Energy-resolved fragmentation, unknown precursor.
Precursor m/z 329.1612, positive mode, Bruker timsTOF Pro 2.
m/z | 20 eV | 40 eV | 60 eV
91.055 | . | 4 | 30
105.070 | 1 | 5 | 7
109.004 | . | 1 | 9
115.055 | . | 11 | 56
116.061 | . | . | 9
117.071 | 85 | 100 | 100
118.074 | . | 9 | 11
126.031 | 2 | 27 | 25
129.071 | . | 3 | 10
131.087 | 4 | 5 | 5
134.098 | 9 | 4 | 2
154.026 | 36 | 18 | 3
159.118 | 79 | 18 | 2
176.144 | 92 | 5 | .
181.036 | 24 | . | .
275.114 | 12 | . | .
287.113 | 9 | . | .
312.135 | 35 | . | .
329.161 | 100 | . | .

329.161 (C17H21N4O3+) rules the low-energy spectrum, and 117.071 (C9H9+) rules the high-energy one.
1. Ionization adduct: [M+H]+
2. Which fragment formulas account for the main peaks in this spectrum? 312.135 C17H18N3O3+, 275.114 C13H15N4O3+, 181.036 C6H5N4O3+, 176.144 C12H18N+, 159.118 C12H15+, 154.026 C5H4N3O3+, 126.031 C4H4N3O2+, 117.071 C9H9+
3. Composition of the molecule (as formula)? C17H20N4O3
4. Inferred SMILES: c1cccc2c1CCN(C(=O)c1[nH]c(=O)[nH]c(=O)c1N)C2CCC
5. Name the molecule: 5-amino-6-(1-propyl-1,2,3,4-tetrahydroisoquinoline-2-carbonyl)-1,2,3,4-tetrahydropyrimidine-2,4-dione
